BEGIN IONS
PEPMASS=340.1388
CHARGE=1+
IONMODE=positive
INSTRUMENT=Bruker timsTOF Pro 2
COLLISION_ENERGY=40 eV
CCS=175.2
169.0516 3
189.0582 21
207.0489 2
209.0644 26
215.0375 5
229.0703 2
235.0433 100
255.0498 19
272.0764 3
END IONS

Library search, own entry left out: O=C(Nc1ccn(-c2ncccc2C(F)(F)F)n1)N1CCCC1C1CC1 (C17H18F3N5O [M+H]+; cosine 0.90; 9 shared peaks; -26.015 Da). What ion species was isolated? [M+H]+. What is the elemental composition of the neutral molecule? C15H16F3N5O. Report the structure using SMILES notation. CC1(NC(=O)Nc2ccn(-c3ncccc3C(F)(F)F)n2)CCC1.
